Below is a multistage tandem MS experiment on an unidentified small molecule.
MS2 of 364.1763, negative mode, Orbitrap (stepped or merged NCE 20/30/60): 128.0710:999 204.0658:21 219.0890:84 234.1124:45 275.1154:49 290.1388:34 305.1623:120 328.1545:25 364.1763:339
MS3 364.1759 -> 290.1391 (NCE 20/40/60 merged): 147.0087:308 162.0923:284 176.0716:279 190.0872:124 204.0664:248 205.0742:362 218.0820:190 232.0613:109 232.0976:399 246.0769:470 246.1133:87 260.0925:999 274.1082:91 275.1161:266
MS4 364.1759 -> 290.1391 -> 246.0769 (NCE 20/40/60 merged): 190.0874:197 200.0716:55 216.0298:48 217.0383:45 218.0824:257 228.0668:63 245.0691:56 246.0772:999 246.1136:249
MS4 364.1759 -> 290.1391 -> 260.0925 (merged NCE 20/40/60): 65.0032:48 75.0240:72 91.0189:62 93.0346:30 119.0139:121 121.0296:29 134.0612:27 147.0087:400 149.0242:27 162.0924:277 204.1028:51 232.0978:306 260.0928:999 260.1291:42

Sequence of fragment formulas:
C19H26NO6- -(C3H6O2)-> C16H20NO4- -(C3H8)-> C13H12NO4-
C19H26NO6- -(C3H6O2)-> C16H20NO4- -(C2H6)-> C14H14NO4-
Adduct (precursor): [M-H]-. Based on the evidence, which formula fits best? C19H27NO6. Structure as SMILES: CCC(C(=O)N1CCCCC1C(=O)O)c1cc(OC)c(OC)c(OC)c1.
